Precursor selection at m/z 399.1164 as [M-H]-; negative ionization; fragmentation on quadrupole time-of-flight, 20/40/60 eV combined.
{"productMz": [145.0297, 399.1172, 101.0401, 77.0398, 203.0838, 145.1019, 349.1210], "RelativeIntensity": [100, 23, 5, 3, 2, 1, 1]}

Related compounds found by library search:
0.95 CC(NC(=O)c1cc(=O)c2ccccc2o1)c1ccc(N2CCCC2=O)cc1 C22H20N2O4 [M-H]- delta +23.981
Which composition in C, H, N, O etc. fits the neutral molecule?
C21H18F2N2O4
Deduced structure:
O=C(NC1CCN(c2ccccc2OC(F)F)C1)c1cc(=O)c2ccccc2o1
